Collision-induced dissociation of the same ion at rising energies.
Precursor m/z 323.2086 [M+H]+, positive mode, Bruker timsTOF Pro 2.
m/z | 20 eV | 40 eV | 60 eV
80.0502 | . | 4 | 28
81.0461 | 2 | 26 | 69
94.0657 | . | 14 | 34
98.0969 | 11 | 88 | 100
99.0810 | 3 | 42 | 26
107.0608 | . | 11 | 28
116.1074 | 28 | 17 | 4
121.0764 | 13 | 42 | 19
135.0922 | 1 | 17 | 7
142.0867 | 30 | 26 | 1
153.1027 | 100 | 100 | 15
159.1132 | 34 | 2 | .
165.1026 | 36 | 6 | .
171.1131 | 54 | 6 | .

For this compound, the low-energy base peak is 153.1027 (C8H13N2O+) and the high-energy base peak is 98.0969 (C6H12N+).
Fragment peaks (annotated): 171.1131 C8H15N2O2+, 165.1026 C9H13N2O+, 159.1132 C7H15N2O2+, 153.1027 C8H13N2O+, 142.0867 C7H12NO2+, 135.0922 C8H11N2+, 121.0764 C7H9N2+, 116.1074 C6H14NO+. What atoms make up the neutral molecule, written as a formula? C16H26N4O3. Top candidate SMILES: C1CC(O)C(C)N(C(=O)NCC2CCCOC2c2cn[nH]c2)C1. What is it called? rac-3-hydroxy-2-methyl-N-{[(2R,3S)-2-(1H-pyrazol-4-yl)oxan-3-yl]methyl}piperidine-1-carboxamide.
